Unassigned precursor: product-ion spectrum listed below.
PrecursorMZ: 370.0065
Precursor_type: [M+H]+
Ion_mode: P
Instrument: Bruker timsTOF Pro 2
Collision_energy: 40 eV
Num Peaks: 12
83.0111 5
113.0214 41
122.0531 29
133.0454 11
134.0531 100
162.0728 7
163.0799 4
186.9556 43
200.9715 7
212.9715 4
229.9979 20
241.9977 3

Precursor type [M+H]+; M(neutral) = 370.0065 - 1.0073 = 368.9992 Da.
The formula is C13H12BrF4NO2 (+1.3 ppm, RDBE 6).
Main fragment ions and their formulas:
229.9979 C9H10BrFN+, loss of C4H3F3O2
212.9715 C9H7BrF+, loss of C4H6F3NO2
200.9715 C8H7BrF+, loss of C5H6F3NO2
186.9556 C7H5BrF+, loss of C6H8F3NO2
162.0728 C7H10F2NO+, loss of C6H3BrF2O
134.0531 C9H7F+, loss of C4H6BrF3NO2
122.0531 C8H7F+, loss of C5H6BrF3NO2
113.0214 C3H4F3O+, loss of C10H9BrFNO
83.0111 C2H2F3+, loss of C11H11BrFNO2
Portions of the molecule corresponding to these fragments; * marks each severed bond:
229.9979 *NC1CC1c1ccc(Br)c(F)c1
212.9715 *C1CC1c1ccc(Br)c(F)c1
200.9715 *CC(*)c1ccc(Br)c(F)c1
186.9556 *C(*)c1ccc(Br)c(F)c1
The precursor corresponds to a C13H12BrF4NO2 species with structure O=C(COCC(F)(F)F)NC1CC1c1ccc(Br)c(F)c1.
